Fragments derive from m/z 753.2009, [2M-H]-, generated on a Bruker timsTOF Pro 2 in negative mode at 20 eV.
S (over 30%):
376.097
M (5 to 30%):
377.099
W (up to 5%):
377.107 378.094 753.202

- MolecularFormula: C17H19N3O5S
- Peak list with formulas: 376.097 C17H18N3O5S-
